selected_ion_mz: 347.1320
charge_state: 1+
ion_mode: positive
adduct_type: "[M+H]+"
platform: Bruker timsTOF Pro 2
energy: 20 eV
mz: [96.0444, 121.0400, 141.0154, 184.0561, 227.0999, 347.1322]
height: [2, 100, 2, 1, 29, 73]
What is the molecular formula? C17H16F2N4O2
Annotation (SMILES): O=C(Nc1ccncc1)N1CCN(C(=O)c2ccc(F)cc2F)CC1
